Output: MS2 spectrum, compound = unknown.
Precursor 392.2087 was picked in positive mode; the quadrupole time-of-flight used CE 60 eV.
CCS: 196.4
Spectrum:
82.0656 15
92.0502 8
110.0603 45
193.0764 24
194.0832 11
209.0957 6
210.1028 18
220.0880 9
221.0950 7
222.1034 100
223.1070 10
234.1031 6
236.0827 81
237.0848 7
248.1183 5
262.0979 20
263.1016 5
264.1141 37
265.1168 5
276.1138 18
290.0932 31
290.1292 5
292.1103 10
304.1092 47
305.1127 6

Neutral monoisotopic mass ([M+H]+): 392.2087 - 1.0073 = 391.2014 Da
With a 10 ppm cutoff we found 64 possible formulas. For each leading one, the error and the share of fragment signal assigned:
C11H30FN7O5S +0.3 ppm, 65%
C13H27FN9O2P +1.2 ppm, 83%
C22H25N5O2 +1.5 ppm, 96%
C14H26F5N5O2 +1.9 ppm, 59%
C14H29N7O4S +3.2 ppm, 56%
Fragment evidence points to C22H25N5O2; deviation +1.5 ppm, 13 rings plus double bonds.
Peak-by-peak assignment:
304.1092 C18H14N3O2+, loss of C4H12N2
264.1141 C16H14N3O+, loss of C6H12N2O
236.0827 C14H10N3O+, loss of C8H16N2O
222.1034 C14H12N3+, loss of C8H14N2O2
110.0603 C6H8NO+, loss of C16H18N4O
Fragments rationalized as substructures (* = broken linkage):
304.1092 *CC(CC(*)=O)C(=O)Nc1cccc(-c2nc3ccccc3[nH]2)c1
236.0827 *C(=O)Nc1cccc(-c2nc3ccccc3[nH]2)c1
110.0603 *CCN1CC(*)CC1=O
Result: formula C22H25N5O2, SMILES CN(C)CCN1CC(C(=O)Nc2cccc(-c3nc4ccccc4[nH]3)c2)CC1=O
